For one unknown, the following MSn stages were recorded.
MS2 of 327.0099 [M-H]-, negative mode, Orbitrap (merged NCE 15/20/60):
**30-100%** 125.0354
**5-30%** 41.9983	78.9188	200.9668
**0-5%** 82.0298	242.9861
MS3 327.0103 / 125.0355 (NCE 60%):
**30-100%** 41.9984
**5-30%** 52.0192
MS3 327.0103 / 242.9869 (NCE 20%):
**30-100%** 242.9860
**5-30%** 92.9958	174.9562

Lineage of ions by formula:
C11H12BrN4O3-, minus C6H7BrN2O gives C5H5N2O2-
C11H12BrN4O3-, minus C4H4O2 gives C7H8BrN4O-
Formula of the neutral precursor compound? C11H13BrN4O3
Assigned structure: Cn1cc(Br)cc(NC(=O)NC2(C(N)=O)CC2)c1=O
Give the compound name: 1-{[(5-bromo-1-methyl-2-oxo-1,2-dihydropyridin-3-yl)carbamoyl]amino}cyclopropane-1-carboxamide
